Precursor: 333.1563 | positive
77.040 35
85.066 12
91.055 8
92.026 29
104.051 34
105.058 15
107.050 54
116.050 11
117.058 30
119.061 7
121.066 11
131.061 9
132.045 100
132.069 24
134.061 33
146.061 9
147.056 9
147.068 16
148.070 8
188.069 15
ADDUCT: [M+H]+
FORMULA: C16H20N4O4
FRAGMENTS: 147.068 C7H7N4+; 107.050 C7H7O+; 77.040 C6H5+
DIAGNOSTIC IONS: 77.040 = phenyl
GROUPS: amide, methoxy, benzene ring
SMILES: COc1cccc(-n2cc(NC(=O)COCC3CCCO3)nn2)c1
INSTRUMENT: Bruker timsTOF Pro 2
COLLISION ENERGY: 60 eV
CCS: 179.7
